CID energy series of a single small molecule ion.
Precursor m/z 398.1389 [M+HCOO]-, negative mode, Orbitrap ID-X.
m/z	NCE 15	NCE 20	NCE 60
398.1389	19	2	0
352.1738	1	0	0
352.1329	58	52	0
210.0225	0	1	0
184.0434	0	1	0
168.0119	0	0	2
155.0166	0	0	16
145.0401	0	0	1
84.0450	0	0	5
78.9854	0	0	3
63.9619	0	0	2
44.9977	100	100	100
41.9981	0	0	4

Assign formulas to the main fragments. 352.1329 C16H22N3O4S-; 155.0166 C7H7O2S-
Suggest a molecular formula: C16H23N3O4S
Name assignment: 1-[(4-methanesulfonylphenyl)methyl]-3-[1-(2-oxopyrrolidin-1-yl)propan-2-yl]urea
2D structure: CC(CN1CCCC1=O)NC(=O)NCc1ccc(S(C)(=O)=O)cc1
